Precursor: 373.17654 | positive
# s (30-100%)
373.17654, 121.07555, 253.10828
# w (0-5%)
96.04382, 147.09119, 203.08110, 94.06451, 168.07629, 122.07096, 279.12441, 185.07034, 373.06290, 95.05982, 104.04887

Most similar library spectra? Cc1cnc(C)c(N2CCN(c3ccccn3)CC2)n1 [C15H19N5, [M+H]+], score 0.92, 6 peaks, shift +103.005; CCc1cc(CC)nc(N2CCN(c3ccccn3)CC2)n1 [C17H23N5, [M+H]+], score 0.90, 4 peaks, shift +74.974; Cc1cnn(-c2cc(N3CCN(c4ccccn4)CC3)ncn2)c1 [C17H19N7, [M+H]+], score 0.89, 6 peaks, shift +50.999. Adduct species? [M+H]+. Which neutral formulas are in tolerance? C21H20N6O (-1.6 ppm), C18H29O6P (-2.4 ppm), C16H28F3O4P (+4.1 ppm), C15H25ClN6O3 (+4.3 ppm); 39 CHNOPSFCl formulas within 5 ppm. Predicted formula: C21H20N6O. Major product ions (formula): 253.10828 C14H13N4O+, 147.09119 C9H11N2+, 121.07555 C7H9N2+. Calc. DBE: 15. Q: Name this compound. 1-{7-METHYL-2-PHENYL-[1,3]OXAZOLO[5,4-D]PYRIMIDIN-5-YL}-4-(PYRIDIN-2-YL)PIPERAZINE. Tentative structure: c1cccc(-c2nc3c(C)nc(N4CCN(c5ccccn5)CC4)nc3o2)c1. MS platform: Orbitrap ID-X. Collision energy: NCE 20/45/60 merged.
